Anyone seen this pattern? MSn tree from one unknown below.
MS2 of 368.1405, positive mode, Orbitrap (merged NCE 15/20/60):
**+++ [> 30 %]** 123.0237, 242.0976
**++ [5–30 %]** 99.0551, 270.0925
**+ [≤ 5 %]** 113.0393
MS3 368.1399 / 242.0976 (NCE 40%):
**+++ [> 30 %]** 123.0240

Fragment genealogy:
C20H19FN3O3+, minus C5H6N2O2 gives C15H13FNO+
adduct	[M+H]+
formula	C20H18FN3O3
smiles	Cc1cc(NC(=O)C(Cc2ccccc2)NC(=O)c2ccc(F)cc2)no1
